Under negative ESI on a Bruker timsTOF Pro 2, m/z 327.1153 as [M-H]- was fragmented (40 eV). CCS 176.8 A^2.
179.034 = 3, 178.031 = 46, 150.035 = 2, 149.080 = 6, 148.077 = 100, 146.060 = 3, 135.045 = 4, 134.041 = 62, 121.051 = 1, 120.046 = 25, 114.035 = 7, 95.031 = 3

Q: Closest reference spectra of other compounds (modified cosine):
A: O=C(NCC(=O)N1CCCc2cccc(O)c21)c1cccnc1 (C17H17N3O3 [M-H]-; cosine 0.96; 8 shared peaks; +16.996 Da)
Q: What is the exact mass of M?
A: 328.1223
Q: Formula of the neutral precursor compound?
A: C18H17FN2O3
Q: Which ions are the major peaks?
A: 178.031 C9H5FNO2-; 148.077 C9H10NO-; 146.060 C9H8NO-; 134.041 C8H5FN-; 120.046 C7H6NO-
Q: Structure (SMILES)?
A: O=C(NCC(=O)N1CCCc2cccc(O)c21)c1cccc(F)c1
